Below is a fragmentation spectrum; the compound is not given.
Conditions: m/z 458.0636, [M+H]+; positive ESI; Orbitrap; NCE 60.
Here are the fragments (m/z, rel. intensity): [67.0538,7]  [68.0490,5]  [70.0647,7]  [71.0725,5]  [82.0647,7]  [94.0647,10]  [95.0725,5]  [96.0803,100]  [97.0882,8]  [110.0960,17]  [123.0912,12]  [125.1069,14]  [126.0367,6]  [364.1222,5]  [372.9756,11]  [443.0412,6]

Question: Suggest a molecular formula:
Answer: C20H20BrN5OS
Question: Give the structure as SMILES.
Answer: COc1c(-c2nn3c(C4CCN(C)CC4)nnc3s2)cc2ccccc2c1Br
